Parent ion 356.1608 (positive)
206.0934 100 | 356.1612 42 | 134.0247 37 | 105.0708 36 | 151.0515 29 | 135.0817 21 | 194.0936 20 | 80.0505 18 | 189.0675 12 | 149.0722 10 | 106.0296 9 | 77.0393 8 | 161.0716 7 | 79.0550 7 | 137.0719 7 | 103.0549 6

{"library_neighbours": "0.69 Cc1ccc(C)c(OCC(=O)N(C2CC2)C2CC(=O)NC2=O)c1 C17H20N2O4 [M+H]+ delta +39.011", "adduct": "[M+H]+", "formula": "C19H21N3O4", "smiles": "Cc1ccc(OCC(=O)N2CC3CC2C3c2ocnc2C(N)=O)cc1C", "instrument": "Bruker timsTOF Pro 2", "collision_energy": "stepped 20/40/60 eV", "ccs": "183.1"}
